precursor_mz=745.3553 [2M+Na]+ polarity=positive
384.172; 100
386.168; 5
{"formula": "C19H27N3O2S", "instrument": "Bruker timsTOF Pro 2", "collision_energy": "60 eV", "ccs": "259.6"}
